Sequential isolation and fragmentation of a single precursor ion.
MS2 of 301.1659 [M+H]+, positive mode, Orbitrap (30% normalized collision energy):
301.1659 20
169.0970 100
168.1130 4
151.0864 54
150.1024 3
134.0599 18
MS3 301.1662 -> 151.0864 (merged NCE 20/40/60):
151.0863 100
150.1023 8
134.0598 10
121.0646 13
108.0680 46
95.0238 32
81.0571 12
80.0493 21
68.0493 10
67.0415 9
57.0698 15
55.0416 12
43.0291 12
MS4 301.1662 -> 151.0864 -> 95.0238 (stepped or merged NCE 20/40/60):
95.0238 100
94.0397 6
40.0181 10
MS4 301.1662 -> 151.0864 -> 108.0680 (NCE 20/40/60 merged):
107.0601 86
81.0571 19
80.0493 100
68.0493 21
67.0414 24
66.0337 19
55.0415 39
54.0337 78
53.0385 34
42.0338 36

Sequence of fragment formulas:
C16H21N4O2+ -(C8H10N2O)-> C8H11N2O+ -(C4H8)-> C4H3N2O+
C16H21N4O2+ -(C8H10N2O)-> C8H11N2O+ -(C2H3O)-> C6H8N2+
{"formula": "C16H20N4O2", "smiles": "COc1ccc(C=NNC(=O)c2cc(C(C)(C)C)[nH]n2)cc1"}
